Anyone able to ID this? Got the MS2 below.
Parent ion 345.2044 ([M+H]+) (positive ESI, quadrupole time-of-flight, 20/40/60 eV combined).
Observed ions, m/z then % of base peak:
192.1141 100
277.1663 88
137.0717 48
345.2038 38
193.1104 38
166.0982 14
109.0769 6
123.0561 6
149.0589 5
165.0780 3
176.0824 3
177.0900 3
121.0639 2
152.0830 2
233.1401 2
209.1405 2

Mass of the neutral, [M+H]+ basis: 345.2044 - 1.0073 = 344.1971 Da
Mass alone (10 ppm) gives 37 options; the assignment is C17H24N6O2, error +3.0 ppm, RDBE 9.
Product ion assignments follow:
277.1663 C14H21N4O2+, loss of C3H4N2
193.1104 C9H13N4O+, loss of C8H12N2O
192.1141 C10H14N3O+, loss of C7H11N3O
166.0982 C8H12N3O+, loss of C9H13N3O
137.0717 C7H9N2O+, loss of C10H16N4O
Q: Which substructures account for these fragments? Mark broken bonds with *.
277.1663 *CCCC(=O)N1CCN(c2nc(C)cc(OC)n2)CC1
137.0717 *C(=O)CCCn1cccn1
Identified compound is 1-[4-(4-methoxy-6-methylpyrimidin-2-yl)piperazin-1-yl]-4-(1H-pyrazol-1-yl)butan-1-one; C17H24N6O2; c1c(C)nc(N2CCN(C(=O)CCCn3cccn3)CC2)nc1OC
